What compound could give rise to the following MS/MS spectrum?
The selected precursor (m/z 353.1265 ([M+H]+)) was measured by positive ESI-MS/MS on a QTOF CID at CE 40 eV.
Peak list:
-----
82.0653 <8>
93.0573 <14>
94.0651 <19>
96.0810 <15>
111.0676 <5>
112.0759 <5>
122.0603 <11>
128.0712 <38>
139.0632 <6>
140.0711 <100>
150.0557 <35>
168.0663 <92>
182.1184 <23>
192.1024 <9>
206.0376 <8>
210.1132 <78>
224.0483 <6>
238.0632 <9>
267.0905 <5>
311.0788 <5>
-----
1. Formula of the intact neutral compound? C17H21ClN2O4
2. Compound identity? N-(5-chloro-2-hydroxyphenyl)-1-(5-methyl-2-oxooxolan-3-yl)piperidine-4-carboxamide
3. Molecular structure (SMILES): CC1CC(N2CCC(C(=O)Nc3cc(Cl)ccc3O)CC2)C(=O)O1
